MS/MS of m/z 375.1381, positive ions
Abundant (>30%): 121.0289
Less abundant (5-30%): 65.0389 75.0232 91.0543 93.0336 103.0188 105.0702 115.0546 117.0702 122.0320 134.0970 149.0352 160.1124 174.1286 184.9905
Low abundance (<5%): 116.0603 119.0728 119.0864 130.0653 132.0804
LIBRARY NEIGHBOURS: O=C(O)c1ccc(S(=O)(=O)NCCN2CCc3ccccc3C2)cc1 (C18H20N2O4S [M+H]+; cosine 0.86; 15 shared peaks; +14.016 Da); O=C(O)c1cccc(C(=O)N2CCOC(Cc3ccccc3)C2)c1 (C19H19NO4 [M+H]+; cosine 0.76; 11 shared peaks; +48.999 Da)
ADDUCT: [M+H]+
CANDIDATE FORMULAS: C9H18ClF3N10O (+0.7 ppm), C19H22N2O4S (+2.1 ppm), C12H19FN8O3S (+6.2 ppm), C15H26Cl2F2N2O2 (-8.3 ppm), C14H27ClO9 (-9.5 ppm); 116 CHNOPSFCl formulas within 10 ppm
FORMULA: C19H22N2O4S
FRAGMENTS: 160.1124 C11H14N+; 121.0289 C7H5O2+; 117.0702 C9H9+; 115.0546 C9H7+; 105.0702 C8H9+; 93.0336 C6H5O+; 91.0543 C7H7+; 65.0389 C5H5+
NAME: 4-{[2-(1,2,3,4-tetrahydroisoquinolin-2-yl)propyl]sulfamoyl}benzoic acid
SMILES: CC(CNS(=O)(=O)c1ccc(C(=O)O)cc1)N1CCc2ccccc2C1
INSTRUMENT: Bruker timsTOF Pro 2
COLLISION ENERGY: 60 eV
CCS: 190.1
